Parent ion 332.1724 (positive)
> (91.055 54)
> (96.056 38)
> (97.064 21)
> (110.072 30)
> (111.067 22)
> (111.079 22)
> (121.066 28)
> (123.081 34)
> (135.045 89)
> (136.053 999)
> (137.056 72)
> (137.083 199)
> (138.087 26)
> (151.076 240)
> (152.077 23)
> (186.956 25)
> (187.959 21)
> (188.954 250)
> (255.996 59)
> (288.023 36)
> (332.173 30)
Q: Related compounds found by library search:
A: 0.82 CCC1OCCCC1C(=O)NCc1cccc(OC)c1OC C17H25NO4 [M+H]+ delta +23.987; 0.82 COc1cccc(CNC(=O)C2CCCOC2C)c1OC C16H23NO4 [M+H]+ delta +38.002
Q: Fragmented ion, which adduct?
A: [M+H]+
Q: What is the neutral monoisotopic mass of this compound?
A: 331.1644
Q: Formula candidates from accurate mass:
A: C16H21N5O3 (+2.1 ppm), C15H26ClN3O3 (-3.5 ppm), C10H22N9O2P (+5.2 ppm), C16H24ClF2N3 (+7.4 ppm), C10H26ClN5O5 (+8.7 ppm); 35 CHNOPSFCl formulas within 10 ppm
Q: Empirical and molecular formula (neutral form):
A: C16H21N5O3
Q: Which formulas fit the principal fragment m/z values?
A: 151.076 C9H11O2+; 137.083 C6H9N4+; 135.045 C8H7O2+; 123.081 C8H11O+; 96.056 C4H6N3+; 91.055 C7H7+
Q: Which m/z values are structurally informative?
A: 91.055 = benzyl/tropylium
Q: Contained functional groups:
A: amide; methoxy; secondary amine; benzene ring
Q: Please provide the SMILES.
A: COc1cccc(CNC(=O)C2Cn3c(C)nnc3CN2)c1OC
Q: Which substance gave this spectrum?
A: N-[(2,3-dimethoxyphenyl)methyl]-3-methyl-5H,6H,7H,8H-[1,2,4]triazolo[4,3-a]pyrazine-6-carboxamide
Q: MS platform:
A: Bruker timsTOF Pro 2
Q: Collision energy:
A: 40 eV
Q: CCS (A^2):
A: 167.7
